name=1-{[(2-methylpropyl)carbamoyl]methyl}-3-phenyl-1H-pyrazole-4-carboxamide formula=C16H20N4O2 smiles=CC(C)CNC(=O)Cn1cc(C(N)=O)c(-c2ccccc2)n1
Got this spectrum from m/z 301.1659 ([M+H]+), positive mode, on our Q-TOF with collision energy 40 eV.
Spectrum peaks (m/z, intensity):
BIG PEAKS (> 30 %): m/z 157.077 [C10H9N2+]; 171.056 [C10H7N2O+]; 183.057 [C11H7N2O+]; 200.082 [C11H10N3O+]
MID-SIZE PEAKS (5–30 %): m/z 72.082 [C4H10N+]; 104.052; 114.088; 114.092 [C6H12NO+]; 130.061; 130.067; 144.045; 145.078 [C9H9N2+]; 156.046 [C10H6NO+]; 170.072 [C10H8N3+]; 182.070; 201.089; 210.067 [C12H8N3O+]; 284.143 [C16H18N3O2+]
Collision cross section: 179.2
